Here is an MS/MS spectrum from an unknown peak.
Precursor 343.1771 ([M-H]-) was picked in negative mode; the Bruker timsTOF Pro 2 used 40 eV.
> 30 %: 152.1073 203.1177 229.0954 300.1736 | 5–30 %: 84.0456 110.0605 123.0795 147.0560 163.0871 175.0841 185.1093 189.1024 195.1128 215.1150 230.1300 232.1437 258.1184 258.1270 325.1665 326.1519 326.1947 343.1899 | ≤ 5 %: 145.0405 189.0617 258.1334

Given [M-H]-, one obtains M = 343.1771 + 1.0073 = 344.1844 Da.
Candidates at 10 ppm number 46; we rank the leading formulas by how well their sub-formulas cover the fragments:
C18H24N4O3 -1.3 ppm, 95%
C15H25FN4O4 -4.7 ppm, 94%
C16H23F3N4O +5.8 ppm, 91%
C11H21FN10O2 +3.1 ppm, 88%
With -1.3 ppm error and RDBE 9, C18H24N4O3 fits the fragments better than the alternatives.
Main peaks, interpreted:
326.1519 C18H20N3O3-, loss of ammonia (H3N)
300.1736 C17H22N3O2-, loss of isocyanic acid (CHNO)
232.1437 C13H18N3O-, loss of C5H5NO2
203.1177 C12H15N2O-, loss of C6H8N2O2
152.1073 C9H14NO-, loss of C9H9N3O2
147.0560 C8H7N2O-, loss of C10H16N2O2
110.0605 C6H8NO-, loss of C12H15N3O2
Putative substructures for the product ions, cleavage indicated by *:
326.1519 *C(=O)Nc1cccc(CNC(=O)C2CCCN(C(=O)C3CC3)C2)c1
300.1736 *Nc1cccc(CNC(=O)C2CCCN(C(=O)C3CC3)C2)c1
232.1437 *Nc1cccc(CNC(=O)C2CCCN(*)C2)c1
152.1073 *C1CCCN(C(=O)C2CC2)C1
Confirmed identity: N-{[3-(carbamoylamino)phenyl]methyl}-1-cyclopropanecarbonylpiperidine-3-carboxamide, C18H24N4O3, NC(=O)Nc1cccc(CNC(=O)C2CCCN(C(=O)C3CC3)C2)c1
